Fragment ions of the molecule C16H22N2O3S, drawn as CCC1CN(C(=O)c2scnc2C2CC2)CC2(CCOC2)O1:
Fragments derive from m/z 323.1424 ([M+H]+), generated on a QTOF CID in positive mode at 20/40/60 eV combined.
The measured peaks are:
(323.1430) 100 <C16H23N2O3S+>, (152.0170) 55 <C7H6NOS+>, (97.0110) 50, (124.0221) 39 <C6H6NS+>, (83.0493) 13 <C5H7O+>, (80.0493) 5 <C5H6N+>, (124.1125) 5 <C8H14N+>, (154.1230) 4 <C9H16NO+>, (154.0313) 3 <C7H8NOS+>, (99.0065) 2, (126.0174) 2
Ion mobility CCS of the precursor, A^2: 177.6
